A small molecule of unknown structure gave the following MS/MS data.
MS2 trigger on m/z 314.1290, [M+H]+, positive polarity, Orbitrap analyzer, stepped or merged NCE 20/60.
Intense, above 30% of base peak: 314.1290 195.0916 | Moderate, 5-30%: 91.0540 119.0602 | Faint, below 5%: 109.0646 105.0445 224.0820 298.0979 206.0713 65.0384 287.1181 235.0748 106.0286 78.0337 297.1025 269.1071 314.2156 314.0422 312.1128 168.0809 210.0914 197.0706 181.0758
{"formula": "C20H15N3O", "smiles": "Cc1ccc(-n2c(-c3cccnc3)nc3ccccc3c2=O)cc1"}
